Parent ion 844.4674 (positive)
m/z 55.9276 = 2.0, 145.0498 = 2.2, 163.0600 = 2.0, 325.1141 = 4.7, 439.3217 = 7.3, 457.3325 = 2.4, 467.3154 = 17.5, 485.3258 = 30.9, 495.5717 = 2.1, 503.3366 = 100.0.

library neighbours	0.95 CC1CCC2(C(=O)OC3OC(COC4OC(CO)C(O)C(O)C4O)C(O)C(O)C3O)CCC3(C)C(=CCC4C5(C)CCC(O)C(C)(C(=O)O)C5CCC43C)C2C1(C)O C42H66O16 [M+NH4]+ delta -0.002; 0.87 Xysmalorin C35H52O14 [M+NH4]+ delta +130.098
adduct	[M+NH4]+
formula	C42H66O16
fragments	503.3366 C30H47O6+; 485.3258 C30H45O5+; 467.3154 C30H43O4+
rdbe	10
class	Triterpenoids
smiles	C1(O)C(OC(=O)C23CCC(C)(C)C(O)C2C2=CCC4C5(C)CCC(O)C(C)(C(=O)O)C5CCC4(C)C2(C)CC3)OC(COC2OC(CO)C(O)C(O)C2O)C(O)C1O
instrument	Orbitrap ID-X
collision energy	NCE 15%
